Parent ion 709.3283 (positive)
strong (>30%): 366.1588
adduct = [2M+Na]+
formula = C19H22FN3O2
rdbe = 10
instrument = Bruker timsTOF Pro 2
collision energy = 60 eV
ccs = 268.6
